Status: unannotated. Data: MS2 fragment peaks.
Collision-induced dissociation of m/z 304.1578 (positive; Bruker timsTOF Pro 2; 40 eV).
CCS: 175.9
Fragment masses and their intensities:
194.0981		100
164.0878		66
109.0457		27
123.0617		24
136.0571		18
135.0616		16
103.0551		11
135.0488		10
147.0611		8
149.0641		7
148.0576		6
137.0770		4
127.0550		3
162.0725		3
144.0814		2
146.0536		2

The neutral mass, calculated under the [M+H]+ assumption, is 304.1578 - 1.0073 = 303.1505 Da.
Within 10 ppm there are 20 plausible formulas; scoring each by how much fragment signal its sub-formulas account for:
C12H19F2N5O2 -0.5 ppm, 95%
C13H23FN3O2P -2.2 ppm, 93%
C15H18FN5O +3.2 ppm, 100%
C12H22FN5OS -7.9 ppm, 92%
The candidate C15H18FN5O wins on explained fragment intensity; error +3.2 ppm, RDBE 9.
Main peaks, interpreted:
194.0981 C11H13FNO+, loss of C4H6N4
164.0878 C10H11FN+, loss of C5H8N4O
136.0571 C8H7FN+, loss of C7H12N4O
135.0616 C9H8F+, loss of C6H11N5O
135.0488 C8H6FN+, loss of C7H13N4O
123.0617 C8H8F+, loss of C7H11N5O
109.0457 C7H6F+, loss of C8H13N5O; fluorobenzyl
Bond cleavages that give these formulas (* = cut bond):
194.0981 *CN1CCOC(c2ccc(F)cc2)C1
123.0617 *CC(*)c1ccc(F)cc1
109.0457 *C(*)c1ccc(F)cc1
What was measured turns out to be Fc1ccc(C2CN(Cc3nnnn3C3CC3)CCO2)cc1, i.e. C15H18FN5O.
